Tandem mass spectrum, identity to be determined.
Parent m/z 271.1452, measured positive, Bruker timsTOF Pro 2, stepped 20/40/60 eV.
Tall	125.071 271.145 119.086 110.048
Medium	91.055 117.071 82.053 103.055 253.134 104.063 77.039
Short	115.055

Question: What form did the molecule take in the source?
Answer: [M+H]+
Question: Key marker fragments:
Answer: 91.055 = benzyl/tropylium, 77.039 = phenyl
Question: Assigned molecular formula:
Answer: C16H18N2O2
Question: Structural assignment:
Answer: COc1cccnc1NC(=O)C(C)c1cccc(C)c1
